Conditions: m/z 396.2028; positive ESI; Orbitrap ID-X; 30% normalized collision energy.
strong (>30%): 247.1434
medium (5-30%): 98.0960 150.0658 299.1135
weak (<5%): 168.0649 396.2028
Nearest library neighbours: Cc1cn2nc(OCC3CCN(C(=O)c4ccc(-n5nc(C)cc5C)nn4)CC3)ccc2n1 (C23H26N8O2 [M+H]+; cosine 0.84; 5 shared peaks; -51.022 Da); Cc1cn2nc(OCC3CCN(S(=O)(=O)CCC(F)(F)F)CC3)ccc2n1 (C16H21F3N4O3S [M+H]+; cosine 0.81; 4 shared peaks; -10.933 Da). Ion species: [M+H]+. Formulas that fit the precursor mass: C21H25N5O3 (-0.5 ppm), C16H28F3N5OS (-2.9 ppm), C10H27F2N7O7 (+3.8 ppm); 31 CHNOPSFCl formulas within 5 ppm. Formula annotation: C21H25N5O3. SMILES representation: Cc1cn2nc(OCC3CCN(C(=O)c4noc5c4CCCC5)CC3)ccc2n1.
